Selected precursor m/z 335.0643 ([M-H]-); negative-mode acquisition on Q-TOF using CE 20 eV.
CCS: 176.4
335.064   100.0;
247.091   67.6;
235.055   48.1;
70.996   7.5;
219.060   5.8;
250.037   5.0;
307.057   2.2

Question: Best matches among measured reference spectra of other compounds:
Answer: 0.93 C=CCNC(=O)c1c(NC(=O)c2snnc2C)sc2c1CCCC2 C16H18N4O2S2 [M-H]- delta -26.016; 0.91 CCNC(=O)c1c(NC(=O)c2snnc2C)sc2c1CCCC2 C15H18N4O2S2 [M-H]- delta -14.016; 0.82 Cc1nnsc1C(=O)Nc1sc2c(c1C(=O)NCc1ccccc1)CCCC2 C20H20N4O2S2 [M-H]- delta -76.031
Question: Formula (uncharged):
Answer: C14H16N4O2S2
Question: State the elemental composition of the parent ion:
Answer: C14H15N4O2S2-
Question: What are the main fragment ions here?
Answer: 235.055 C11H11N2O2S-; 219.060 C11H11N2OS-
Question: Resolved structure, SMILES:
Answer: CNC(=O)c1c(NC(=O)c2snnc2C)sc2c1CCCC2
Question: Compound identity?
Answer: 4-methyl-N-[3-(methylcarbamoyl)-4,5,6,7-tetrahydro-1-benzothiophen-2-yl]-1,2,3-thiadiazole-5-carboxamide
